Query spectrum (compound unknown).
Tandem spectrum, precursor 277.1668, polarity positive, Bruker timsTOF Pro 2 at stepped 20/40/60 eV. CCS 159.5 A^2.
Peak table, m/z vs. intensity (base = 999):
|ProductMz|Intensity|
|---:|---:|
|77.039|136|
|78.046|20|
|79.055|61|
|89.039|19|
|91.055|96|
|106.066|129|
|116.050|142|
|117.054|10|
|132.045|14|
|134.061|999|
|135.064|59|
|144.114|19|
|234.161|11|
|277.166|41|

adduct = [M+H]+
formula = C14H20N4O2
groups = amide, aniline nitrogen, urea, benzene ring, piperidine
smiles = CNc1ccccc1C(=O)N1CCC(NC(N)=O)CC1
